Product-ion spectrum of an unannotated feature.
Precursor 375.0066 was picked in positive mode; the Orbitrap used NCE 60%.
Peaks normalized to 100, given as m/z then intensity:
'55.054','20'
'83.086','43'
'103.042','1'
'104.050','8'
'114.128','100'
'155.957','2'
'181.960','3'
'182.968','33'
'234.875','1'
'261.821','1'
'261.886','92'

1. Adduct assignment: [M+H]+
2. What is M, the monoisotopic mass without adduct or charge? 373.9993
3. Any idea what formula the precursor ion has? C14H21Br2N2+
4. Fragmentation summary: 261.886 C7H6Br2N+, 182.968 C7H6BrN+, 181.960 C7H5BrN+, 114.128 C7H16N+, 83.086 C6H11+, 55.054 C4H7+
5. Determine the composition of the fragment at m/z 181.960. C7H5BrN+
6. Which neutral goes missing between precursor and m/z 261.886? C7H15N
7. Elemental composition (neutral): C14H20Br2N2
8. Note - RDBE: 5
9. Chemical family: Phenylmethylamines
10. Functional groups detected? tertiary amine; aniline nitrogen; benzene ring; aryl bromide
11. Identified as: bromhexine
12. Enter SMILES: CN(Cc1cc(Br)cc(Br)c1N)C1CCCCC1
